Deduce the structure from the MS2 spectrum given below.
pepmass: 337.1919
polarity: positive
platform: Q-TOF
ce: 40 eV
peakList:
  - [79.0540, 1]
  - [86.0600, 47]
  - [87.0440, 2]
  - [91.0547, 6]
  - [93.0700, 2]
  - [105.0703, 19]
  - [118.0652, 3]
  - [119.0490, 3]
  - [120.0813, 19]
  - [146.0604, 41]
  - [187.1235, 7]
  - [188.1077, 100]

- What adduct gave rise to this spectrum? [M+H]+
- What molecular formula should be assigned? C21H24N2O2
- Identify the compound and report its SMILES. O=C(CCc1ccccc1)NCCCC(=O)N1Cc2ccccc2C1
